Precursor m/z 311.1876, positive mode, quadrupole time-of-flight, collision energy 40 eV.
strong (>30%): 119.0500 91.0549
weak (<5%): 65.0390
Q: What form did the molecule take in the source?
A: [M+H]+
Q: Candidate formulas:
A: C18H22N4O (+3.1 ppm), C14H27FO6 (+3.7 ppm), C14H28ClFN2O2 (-6.5 ppm), C15H26N4OS (-7.8 ppm), C16H32Cl2O (-8.7 ppm); 22 CHNOPSFCl formulas within 10 ppm
Q: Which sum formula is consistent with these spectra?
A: C18H22N4O
Q: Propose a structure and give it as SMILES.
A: Cc1ccccc1C(=O)N1CCC(c2n[nH]c(C3CC3)n2)CC1
